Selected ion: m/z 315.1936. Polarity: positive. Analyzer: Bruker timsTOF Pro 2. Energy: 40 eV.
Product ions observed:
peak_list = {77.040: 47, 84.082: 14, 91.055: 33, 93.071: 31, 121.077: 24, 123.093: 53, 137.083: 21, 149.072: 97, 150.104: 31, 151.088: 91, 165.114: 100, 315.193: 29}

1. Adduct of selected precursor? [M+H]+
2. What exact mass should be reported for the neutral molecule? 314.1855
3. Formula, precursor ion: C16H23N6O+
4. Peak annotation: 165.114 C8H13N4+, 151.088 C8H11N2O+, 149.072 C8H9N2O+
5. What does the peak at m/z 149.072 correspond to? C8H9N2O+
6. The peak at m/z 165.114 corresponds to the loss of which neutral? C8H10N2O
7. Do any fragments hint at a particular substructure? 84.082 = tetrahydropyridinium (piperidine type)
8. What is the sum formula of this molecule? C16H22N6O
9. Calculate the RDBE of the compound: 9
10. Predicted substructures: amide, piperidine
11. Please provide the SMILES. CCc1nnc(C)cc1C(=O)N1CCCCC1c1n[nH]c(C)n1
